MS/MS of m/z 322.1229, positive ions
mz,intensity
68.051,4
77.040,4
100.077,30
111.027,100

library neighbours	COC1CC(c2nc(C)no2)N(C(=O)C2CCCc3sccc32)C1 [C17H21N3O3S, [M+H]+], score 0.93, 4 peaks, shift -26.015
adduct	[M+H]+
formula	C15H19N3O3S
fragments	111.027 C6H7S+; 100.077 C5H10NO+; 68.051 C4H6N+
smiles	COC1CC(c2nc(C)no2)N(C(=O)C(C)c2ccsc2)C1
instrument	Bruker timsTOF Pro 2
collision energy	40 eV
